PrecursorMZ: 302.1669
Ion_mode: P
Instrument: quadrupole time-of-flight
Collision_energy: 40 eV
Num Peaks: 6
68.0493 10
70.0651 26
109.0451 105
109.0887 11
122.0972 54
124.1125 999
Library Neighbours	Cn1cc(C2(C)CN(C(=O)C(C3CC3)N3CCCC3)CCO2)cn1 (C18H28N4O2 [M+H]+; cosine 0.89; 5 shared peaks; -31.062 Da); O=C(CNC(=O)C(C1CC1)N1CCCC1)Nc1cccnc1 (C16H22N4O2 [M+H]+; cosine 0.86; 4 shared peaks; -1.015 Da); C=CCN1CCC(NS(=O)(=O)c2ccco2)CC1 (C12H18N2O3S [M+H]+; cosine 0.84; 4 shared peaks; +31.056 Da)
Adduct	[M+H]+
Candidate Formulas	C19H24ClN (-0.3 ppm), C17H20FN3O (+1.9 ppm), C7H18F3N9O (+3.3 ppm), C17H23N3S (-5.5 ppm), C10H17F2N9 (+7.1 ppm); 21 CHNOPSFCl formulas within 10 ppm
Formula	C17H20FN3O
Groups	tertiary amine; benzene ring; pyrrolidine; aryl fluoride
Smiles	C=C(C)CN1CCCC1c1nc(Cc2ccc(F)cc2)no1
